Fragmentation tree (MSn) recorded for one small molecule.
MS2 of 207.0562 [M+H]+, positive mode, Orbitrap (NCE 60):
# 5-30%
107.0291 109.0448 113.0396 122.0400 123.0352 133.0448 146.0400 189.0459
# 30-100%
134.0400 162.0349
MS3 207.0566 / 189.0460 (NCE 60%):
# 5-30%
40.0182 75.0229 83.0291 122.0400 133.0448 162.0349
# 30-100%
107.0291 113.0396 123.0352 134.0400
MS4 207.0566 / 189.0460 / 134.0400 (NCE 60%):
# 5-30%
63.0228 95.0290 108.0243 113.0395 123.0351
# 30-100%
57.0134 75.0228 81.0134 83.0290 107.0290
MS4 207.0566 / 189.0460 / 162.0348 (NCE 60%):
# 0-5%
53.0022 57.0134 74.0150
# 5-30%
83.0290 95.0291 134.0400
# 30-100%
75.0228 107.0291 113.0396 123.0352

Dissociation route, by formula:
C10H8FN2O2+, minus H2O gives C10H6FN2O+, minus C2HNO gives C8H5FN+
C10H8FN2O2+, minus H2O gives C10H6FN2O+, minus CHN gives C9H5FNO+
FORMULA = C10H7FN2O2
SMILES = C(=O)(O)c1cn[nH]c1-c1ccc(F)cc1
